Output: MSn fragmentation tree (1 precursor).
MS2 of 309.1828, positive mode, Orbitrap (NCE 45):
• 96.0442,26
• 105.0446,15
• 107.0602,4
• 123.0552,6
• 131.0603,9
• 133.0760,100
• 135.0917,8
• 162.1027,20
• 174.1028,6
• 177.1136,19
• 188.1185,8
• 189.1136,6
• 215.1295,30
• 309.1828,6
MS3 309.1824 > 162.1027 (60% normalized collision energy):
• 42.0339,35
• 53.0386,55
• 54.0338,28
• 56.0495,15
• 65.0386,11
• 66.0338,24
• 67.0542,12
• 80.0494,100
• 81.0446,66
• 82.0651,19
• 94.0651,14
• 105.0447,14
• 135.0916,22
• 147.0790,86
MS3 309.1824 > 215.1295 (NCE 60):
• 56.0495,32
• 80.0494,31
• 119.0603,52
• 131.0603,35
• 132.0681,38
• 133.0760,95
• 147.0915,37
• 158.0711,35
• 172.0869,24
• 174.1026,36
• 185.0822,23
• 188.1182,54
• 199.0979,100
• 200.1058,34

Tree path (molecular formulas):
C17H21N6+ -(C8H9N3)-> C9H12N3+
C17H21N6+ -(C5H6N2)-> C12H15N4+
adduct	[M+H]+
formula	C17H20N6
smiles	Cc1cc(N(C)C2CN(c3ccccn3)C2)n2nc(C)cc2n1
